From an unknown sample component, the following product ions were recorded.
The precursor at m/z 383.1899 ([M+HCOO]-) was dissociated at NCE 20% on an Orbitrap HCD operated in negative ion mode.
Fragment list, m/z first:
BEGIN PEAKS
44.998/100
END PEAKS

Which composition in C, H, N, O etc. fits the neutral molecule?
C17H24F2N4O
Translate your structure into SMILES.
Fc1ccc(N2CCC(NC(=O)NCC3CCCN3C)C2)c(F)c1
